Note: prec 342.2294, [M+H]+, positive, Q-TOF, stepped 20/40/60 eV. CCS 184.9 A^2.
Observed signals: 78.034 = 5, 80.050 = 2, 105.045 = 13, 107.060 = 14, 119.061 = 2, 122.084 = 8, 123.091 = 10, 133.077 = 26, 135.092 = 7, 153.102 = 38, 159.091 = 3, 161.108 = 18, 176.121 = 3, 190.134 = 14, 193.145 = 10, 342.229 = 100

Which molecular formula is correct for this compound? C19H27N5O. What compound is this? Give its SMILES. Cn1ccnc1C1OCCC1CNC1CCN(c2ccncc2)CC1.
